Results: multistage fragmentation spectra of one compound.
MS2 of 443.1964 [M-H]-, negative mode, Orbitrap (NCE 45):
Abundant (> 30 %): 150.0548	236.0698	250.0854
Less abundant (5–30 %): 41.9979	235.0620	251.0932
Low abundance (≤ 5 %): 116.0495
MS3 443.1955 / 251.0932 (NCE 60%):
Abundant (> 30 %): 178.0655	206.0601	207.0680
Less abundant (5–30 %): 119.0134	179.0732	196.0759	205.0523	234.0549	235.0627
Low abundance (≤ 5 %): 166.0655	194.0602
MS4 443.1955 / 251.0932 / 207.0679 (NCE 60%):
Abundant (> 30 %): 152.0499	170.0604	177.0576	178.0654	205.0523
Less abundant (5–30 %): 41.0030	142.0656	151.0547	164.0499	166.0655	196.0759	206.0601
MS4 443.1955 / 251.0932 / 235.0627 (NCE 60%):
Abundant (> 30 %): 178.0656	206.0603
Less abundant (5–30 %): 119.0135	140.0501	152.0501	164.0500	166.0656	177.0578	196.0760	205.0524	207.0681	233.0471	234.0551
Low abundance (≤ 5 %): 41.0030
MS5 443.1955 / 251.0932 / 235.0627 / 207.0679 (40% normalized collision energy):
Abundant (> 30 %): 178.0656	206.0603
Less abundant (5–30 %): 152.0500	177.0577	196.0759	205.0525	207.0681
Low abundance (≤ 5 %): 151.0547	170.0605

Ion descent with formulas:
C27H27N2O4-, minus C11H14NO2 gives C16H13NO2-, minus C2H4O gives C14H9NO-
C27H27N2O4-, minus C11H14NO2 gives C16H13NO2-, minus CH4 gives C15H9NO2-, minus CO gives C14H9NO-
1. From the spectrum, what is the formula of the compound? C27H28N2O4
2. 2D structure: COc1cccc(C(=O)NCC(c2ccc(OCC)c(OC)c2)c2c[nH]c3ccccc23)c1
